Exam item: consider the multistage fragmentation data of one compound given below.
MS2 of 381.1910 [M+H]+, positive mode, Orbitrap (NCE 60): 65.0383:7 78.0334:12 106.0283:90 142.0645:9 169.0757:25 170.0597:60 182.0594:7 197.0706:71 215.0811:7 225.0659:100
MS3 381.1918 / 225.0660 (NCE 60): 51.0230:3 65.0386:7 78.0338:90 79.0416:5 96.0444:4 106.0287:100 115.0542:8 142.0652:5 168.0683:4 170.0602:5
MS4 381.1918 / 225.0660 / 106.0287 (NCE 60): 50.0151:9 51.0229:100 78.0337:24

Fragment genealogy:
C21H25N4O3+, minus C8H16N2O gives C13H9N2O2+, minus C7H5NO gives C6H4NO+
Molecular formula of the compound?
C21H24N4O3
Annotation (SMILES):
C(=O)(CC)N1CCCN(C(=O)c2cccc(NC(=O)c3cccnc3)c2)CC1
Q: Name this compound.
N-[3-(4-propanoyl-1,4-diazepane-1-carbonyl)phenyl]pyridine-3-carboxamide
